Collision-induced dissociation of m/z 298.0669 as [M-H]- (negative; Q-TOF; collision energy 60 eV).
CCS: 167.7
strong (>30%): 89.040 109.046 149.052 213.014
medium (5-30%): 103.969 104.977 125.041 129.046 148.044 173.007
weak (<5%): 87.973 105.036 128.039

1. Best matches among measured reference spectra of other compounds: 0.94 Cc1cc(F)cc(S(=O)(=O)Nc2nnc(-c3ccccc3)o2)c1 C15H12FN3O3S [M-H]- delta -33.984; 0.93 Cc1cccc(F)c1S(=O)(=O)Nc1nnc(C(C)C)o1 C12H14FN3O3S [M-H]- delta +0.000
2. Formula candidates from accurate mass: C10H8F3N7O (-0.2 ppm), C12H14FN3O3S (+0.6 ppm), C12H11F2N3O4 (+8.1 ppm); 48 CHNOPSFCl formulas within 10 ppm
3. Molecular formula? C12H14FN3O3S
4. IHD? 7
5. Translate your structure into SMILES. Cc1ccc(S(=O)(=O)Nc2nnc(C(C)C)o2)cc1F
6. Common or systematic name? 3-fluoro-4-methyl-N-[5-(propan-2-yl)-1,3,4-oxadiazol-2-yl]benzene-1-sulfonamide
